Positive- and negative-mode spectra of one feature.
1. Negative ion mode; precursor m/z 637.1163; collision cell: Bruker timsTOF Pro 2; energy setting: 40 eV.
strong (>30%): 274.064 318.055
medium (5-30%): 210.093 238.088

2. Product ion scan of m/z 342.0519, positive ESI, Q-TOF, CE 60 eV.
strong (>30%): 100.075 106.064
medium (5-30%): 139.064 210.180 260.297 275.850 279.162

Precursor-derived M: 319.0618 from 637.1163 as [2M-H]-; 319.0627 from 342.0519 as [M+Na]+.
Question: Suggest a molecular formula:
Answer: C16H14ClNO4
Question: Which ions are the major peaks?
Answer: from the [M+Na]+ precursor, 139.064 C7H9NO2+, 100.075 C5H10NO+
Question: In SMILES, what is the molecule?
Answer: O=C(O)c1coc(C(=O)NCC2(c3ccccc3Cl)CC2)c1
